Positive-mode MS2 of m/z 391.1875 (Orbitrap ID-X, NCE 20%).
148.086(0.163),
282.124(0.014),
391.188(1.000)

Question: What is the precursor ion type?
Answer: [M+H]+
Question: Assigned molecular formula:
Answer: C21H22N6O2
Question: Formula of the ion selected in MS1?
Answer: C21H23N6O2+
Question: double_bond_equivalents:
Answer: 14
Question: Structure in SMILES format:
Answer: c1(Cn2nc(C(=O)N(C)C3CN(c4ccc(C)nn4)C3)ccc2=O)ccccc1
